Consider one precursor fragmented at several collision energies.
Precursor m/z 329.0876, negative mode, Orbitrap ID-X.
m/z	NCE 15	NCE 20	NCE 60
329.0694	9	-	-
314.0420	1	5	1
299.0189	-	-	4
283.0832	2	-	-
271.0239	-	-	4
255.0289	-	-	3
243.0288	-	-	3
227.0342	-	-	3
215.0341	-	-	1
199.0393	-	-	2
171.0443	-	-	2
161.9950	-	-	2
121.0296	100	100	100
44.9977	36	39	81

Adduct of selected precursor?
[M+HCOO]-
Write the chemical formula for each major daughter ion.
121.0296 C7H5O2-; 44.9977 CHO2-
Formula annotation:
C13H16O7
Chemical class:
Carbohydrates and carbohydrate conjugates
What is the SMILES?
O=Cc1ccc(OC2OC(CO)C(O)C(O)C2O)cc1
Which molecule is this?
Helicide
